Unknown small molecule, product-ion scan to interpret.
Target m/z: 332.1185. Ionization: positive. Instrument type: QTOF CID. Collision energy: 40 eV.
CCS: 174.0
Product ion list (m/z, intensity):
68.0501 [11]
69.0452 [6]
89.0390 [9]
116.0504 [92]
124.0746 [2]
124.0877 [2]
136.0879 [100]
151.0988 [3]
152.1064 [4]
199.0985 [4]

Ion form [M+H]+; neutral M computed as 332.1185 - 1.0073 = 331.1112.
My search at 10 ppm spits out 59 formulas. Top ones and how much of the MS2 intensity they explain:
C10H12F3N9O -1.4 ppm, 100%
C13H11F2N9 +2.0 ppm, 100%
C20H14FN3O -2.6 ppm, 100%
C15H17N5O2S +2.8 ppm, 100%
C10H18ClN9S +5.4 ppm, 100%
The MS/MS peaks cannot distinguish C15H17N5O2S from C13H11F2N9. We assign C15H17N5O2S (+2.8 ppm error, RDBE 10).
MS2 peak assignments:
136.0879 C7H10N3+, loss of C8H8N2O2S
116.0504 C8H6N+, loss of C7H12N4O2S
89.0390 C7H5+, loss of C8H13N5O2S
68.0501 C4H6N+, loss of C11H12N4O2S
Candidate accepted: n1c(C)nc2n1CCCC2NS(=O)(=O)Cc1cccc(C#N)c1, C15H17N5O2S.
